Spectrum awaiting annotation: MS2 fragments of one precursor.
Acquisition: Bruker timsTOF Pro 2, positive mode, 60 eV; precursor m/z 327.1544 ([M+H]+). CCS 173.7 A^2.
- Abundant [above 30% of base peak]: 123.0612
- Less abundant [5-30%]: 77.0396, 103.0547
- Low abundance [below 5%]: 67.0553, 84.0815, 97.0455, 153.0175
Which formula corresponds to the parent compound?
C16H23FN2O2S
Deduced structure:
COC1CCC(NC(=O)NCc2ccc(F)cc2CSC)C1
